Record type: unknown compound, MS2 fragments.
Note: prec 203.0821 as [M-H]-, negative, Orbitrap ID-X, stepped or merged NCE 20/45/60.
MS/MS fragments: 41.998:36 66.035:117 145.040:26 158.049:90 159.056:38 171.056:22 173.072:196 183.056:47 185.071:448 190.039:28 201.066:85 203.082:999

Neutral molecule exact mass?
204.0899
Precursor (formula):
C11H11N2O2-
Assign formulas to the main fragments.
185.071 C11H9N2O-; 173.072 C10H9N2O-; 159.056 C9H7N2O-; 158.049 C9H6N2O-
Composition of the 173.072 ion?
C10H9N2O-
Which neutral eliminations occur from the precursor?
H2O (water) to 185.071, CH2O (formaldehyde) to 173.072
Identify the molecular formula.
C11H12N2O2
Note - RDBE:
7
Compound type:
Organoheterocyclic compounds > Diazanaphthalenes
Identify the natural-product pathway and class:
Alkaloids / Anthranilic acid alkaloids / Quinazoline alkaloids
Which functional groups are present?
alcohol; benzene ring; pyrimidine
Structure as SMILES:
c1(O)nc(CCCO)nc2ccccc12
Best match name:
Pegamine
